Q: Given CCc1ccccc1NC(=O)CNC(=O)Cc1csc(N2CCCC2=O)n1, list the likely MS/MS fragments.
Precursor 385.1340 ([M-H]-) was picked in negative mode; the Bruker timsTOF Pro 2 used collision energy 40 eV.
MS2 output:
MAJOR [above 30% of base peak]: m/z 177.103 [C10H13N2O-]
MODERATE [5-30%]: m/z 120.082 [C8H10N-], 159.093 [C10H11N2-]
Collision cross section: 188.0
